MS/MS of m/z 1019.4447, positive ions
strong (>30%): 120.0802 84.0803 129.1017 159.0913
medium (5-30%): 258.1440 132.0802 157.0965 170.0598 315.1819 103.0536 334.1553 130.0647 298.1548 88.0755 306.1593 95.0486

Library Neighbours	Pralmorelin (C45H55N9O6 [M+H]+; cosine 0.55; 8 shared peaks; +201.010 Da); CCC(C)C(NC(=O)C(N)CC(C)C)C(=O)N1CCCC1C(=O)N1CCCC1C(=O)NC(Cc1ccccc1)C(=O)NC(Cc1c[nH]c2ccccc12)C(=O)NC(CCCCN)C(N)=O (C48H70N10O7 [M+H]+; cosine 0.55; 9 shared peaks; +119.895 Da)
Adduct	[M+H]+
Formula	C49H66N10O10S2
Fragments	159.0913 C10H11N2+, 132.0802 C9H10N+, 130.0647 C9H8N+, 120.0802 C8H10N+, 103.0536 C8H7+, 88.0755 C4H10NO+
Diagnostic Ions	159.0913 = tryptophan immonium, 130.0647 = indolylmethyl (quinolinium), 120.0802 = phenylalanine immonium
Rdbe	22
Class	Organic acids and derivatives > Carboxylic acids and derivatives > Amino acids, peptides, and analogues
Smiles	C1(=O)NC(CCCCN)C(=O)NC(C(C)O)C(=O)NC(C(=O)NC(CO)C(C)O)CSSCC(NC(=O)C(N)Cc2ccccc2)C(=O)NC(Cc2ccccc2)C(=O)NC1Cc1c[nH]c2ccccc12
Name	Octreotide
Instrument	Orbitrap ID-X
Collision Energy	stepped or merged NCE 20/30/60
